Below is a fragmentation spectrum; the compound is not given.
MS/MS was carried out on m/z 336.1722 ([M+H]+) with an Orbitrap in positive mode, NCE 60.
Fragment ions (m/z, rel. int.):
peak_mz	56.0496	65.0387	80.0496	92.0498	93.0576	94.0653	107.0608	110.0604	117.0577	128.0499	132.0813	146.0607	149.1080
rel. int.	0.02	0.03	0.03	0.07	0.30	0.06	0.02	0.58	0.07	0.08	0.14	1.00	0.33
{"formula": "C20H21N3O2", "smiles": "O=C1CC(CC(=O)N(Cc2ccccn2)C2CC2)c2ccccc2N1"}
